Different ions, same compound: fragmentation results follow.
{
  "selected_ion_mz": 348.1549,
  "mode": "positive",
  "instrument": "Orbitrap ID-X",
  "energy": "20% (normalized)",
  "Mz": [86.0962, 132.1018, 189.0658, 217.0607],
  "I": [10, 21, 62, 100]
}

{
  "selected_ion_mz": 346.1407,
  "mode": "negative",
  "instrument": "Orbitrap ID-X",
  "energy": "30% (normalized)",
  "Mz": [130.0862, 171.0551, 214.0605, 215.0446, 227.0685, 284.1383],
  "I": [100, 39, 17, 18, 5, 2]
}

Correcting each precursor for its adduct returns 347.1476 from 348.1549 as [M+H]+, 347.1480 from 346.1407 as [M-H]-.
Q: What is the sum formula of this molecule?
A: C17H21N3O5
Q: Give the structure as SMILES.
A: CCC(C)C(NC(=O)C(C)n1c(=O)[nH]c2ccccc2c1=O)C(=O)O
Q: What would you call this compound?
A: EiM07-17663
